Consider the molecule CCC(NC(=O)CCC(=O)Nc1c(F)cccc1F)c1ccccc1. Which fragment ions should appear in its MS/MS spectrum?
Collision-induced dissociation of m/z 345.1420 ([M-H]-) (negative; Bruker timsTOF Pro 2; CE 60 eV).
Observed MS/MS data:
productMz = np.array([136.021,128.032,125.028,116.014,108.026,88.019])
I = np.array([9.0,100.0,4.5,4.4,12.6,21.4])
ann = ["C7H3FNO-","C6H4F2N-","","C7H2NO-","C6H3FN-","C6H2N-"]
Collision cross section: 181.6
